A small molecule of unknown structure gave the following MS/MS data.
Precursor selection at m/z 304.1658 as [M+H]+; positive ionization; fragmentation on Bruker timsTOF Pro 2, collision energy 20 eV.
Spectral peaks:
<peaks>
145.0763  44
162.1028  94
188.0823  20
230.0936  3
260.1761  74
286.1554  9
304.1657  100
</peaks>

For [M+H]+ the neutral molecule weighs 304.1658 - 1.0073 = 303.1585.
Exam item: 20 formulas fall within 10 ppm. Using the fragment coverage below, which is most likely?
C16H21N3O3 +0.8 ppm, 100%
C14H26NO4P -4.7 ppm, 100%
C15H26ClNO3 -5.3 ppm, 100%
Tie-break: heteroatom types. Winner C16H21N3O3 (+0.8 ppm, RDBE 8); runner-up C14H26NO4P needs more element kinds.
Major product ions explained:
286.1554 C16H20N3O2+, loss of water (H2O)
260.1761 C15H22N3O+, loss of carbon dioxide (CO2)
188.0823 C10H10N3O+, loss of C6H12O2
162.1028 C9H12N3+, loss of C7H10O3
145.0763 C9H9N2+, loss of C7H13NO3
Fragment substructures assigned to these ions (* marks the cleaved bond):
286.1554 *C(=O)C(C(=O)NCc1nc2cc(C)ccc2[nH]1)C(C)(C)C
260.1761 *C(C(=O)NCc1nc2cc(C)ccc2[nH]1)C(C)(C)C
188.0823 *C(=O)NCc1nc2cc(C)ccc2[nH]1
162.1028 *NCc1nc2cc(C)ccc2[nH]1
The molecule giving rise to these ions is O=C(O)C(C(=O)NCc1nc2cc(C)ccc2[nH]1)C(C)(C)C (C16H21N3O3).
